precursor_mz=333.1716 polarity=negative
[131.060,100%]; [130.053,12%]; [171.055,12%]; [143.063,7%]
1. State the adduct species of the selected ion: [M-H]-
2. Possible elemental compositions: C20H30S2 (0.0 ppm), C20H22N4O (-1.5 ppm), C19H26O5 (+2.6 ppm), C9H25ClF2N8O (-5.7 ppm), C17H25F3O3 (+9.9 ppm); 31 CHNOPSFCl formulas within 10 ppm
3. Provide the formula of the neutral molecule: C20H22N4O
4. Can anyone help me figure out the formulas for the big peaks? 171.055 C10H7N2O-, 143.063 C9H7N2-, 131.060 C8H7N2-, 130.053 C8H6N2-
5. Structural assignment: Cc1cccc(C)c1NCC(=O)Nc1ccccc1-n1nccc1C
6. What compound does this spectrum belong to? 2-[(2,6-dimethylphenyl)amino]-N-[2-(5-methyl-1H-pyrazol-1-yl)phenyl]acetamide
7. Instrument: Bruker timsTOF Pro 2
8. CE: 60 eV
9. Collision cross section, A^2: 186.9
